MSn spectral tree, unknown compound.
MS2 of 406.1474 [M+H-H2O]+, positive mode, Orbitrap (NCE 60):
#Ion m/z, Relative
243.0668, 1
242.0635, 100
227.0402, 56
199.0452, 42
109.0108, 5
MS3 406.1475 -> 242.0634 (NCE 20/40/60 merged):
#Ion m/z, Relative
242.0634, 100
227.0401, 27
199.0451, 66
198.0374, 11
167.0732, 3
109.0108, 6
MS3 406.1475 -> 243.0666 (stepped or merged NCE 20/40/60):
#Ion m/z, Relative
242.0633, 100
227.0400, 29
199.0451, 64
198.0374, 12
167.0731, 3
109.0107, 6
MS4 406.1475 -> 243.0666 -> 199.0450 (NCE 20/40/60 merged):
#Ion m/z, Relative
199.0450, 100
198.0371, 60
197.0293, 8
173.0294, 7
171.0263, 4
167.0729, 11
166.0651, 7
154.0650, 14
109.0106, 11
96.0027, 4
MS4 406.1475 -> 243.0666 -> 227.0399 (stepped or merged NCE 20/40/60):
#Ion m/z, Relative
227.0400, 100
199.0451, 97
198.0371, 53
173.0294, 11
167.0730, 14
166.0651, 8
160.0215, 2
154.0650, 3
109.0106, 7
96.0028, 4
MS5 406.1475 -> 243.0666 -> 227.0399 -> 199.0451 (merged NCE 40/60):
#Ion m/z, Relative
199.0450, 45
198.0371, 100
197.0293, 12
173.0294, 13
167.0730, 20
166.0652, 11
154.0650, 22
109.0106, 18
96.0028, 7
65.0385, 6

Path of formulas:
C24H24NO3S+ -(C10H12O2)-> C14H12NOS+
Elemental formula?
C24H25NO4S
Structure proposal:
COc1ccc(C(=O)CC(Sc2ccccc2N)c2ccc(OC)c(OC)c2)cc1
